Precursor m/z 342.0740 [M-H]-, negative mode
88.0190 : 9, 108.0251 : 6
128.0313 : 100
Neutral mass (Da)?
343.0802
What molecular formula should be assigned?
C14H15F2N3O3S
Chemical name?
N-(3,4-difluorophenyl)-2-{[3-(propan-2-yl)-1,2,4-oxadiazol-5-yl]methanesulfinyl}acetamide
Structural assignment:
CC(C)c1noc(CS(=O)CC(=O)Nc2ccc(F)c(F)c2)n1
Instrument:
Bruker timsTOF Pro 2
CE:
60 eV
Collision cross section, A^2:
179.4
